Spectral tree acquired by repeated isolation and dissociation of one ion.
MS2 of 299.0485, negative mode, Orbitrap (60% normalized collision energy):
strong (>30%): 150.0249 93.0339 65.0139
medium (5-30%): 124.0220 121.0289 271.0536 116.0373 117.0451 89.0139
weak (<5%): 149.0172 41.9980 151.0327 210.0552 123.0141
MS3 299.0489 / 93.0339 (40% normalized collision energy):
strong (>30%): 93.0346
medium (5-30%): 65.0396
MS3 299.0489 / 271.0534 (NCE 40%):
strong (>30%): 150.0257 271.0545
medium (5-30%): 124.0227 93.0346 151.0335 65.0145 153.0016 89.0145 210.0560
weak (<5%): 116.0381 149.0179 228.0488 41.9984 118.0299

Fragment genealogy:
C15H11N2O3S-, minus C9H6N2O2S gives C6H5O-
C15H11N2O3S-, minus CO gives C14H11N2O2S-
- Adduct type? [M-H]-
- Candidate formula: C15H12N2O3S
- What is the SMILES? Cc1sc(NC(=O)c2ccc3c(c2)OCO3)c(C#N)c1C
